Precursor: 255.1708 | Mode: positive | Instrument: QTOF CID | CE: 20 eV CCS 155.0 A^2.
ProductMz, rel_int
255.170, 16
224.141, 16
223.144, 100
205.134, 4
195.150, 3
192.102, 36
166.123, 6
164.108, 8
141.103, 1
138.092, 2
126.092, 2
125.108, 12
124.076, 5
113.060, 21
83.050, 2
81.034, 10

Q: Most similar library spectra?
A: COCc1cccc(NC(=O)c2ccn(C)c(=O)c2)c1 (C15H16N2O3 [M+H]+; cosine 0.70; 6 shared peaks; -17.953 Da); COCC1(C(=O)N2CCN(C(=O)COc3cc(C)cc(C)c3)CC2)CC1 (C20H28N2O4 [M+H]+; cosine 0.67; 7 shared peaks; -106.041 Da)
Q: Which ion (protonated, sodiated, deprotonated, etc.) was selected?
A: [M+H]+
Q: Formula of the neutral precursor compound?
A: C13H22N2O3
Q: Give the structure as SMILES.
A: CNC(=O)C1CCCN(C(=O)C2(COC)CC2)C1
